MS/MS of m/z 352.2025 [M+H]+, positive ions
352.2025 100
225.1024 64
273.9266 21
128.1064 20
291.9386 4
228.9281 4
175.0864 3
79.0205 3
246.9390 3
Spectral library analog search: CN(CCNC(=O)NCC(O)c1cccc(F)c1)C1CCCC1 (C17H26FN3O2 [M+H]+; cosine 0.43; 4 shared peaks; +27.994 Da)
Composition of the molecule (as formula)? C21H25N3O2
Functional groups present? urea, benzene ring, pyridine, morpholine
Identify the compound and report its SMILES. Cc1ccc(Cc2ccccn2)cc1NC(=O)N1CCOC2(CCC2)C1
MS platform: Orbitrap ID-X
CE: 20% (normalized)
